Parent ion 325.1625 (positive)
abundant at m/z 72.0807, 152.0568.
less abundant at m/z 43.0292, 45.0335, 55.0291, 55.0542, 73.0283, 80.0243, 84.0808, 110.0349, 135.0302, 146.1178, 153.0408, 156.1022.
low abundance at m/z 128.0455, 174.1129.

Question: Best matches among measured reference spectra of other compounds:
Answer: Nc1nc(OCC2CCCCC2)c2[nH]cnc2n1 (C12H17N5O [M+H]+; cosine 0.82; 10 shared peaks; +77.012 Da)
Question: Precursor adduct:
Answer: [M+H]+
Question: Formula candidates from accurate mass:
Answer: C15H23F3O4 (+1.2 ppm), C21H24OS (+1.3 ppm), C10H21FN6O5 (-1.6 ppm), C13H20N6O4 (+1.9 ppm); 14 CHNOPSFCl formulas within 5 ppm
Question: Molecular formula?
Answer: C13H20N6O4
Question: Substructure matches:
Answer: ester, primary amine, imidazole, pyrimidine
Question: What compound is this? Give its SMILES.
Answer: CC(C)C(N)C(=O)OCCOCn1cnc2c(=O)nc(N)[nH]c21
Question: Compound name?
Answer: Valacyclovir
Question: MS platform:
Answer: Orbitrap ID-X, MSn scans merged into one pseudo-MS2
Question: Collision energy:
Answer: merged NCE 20/30/40/60
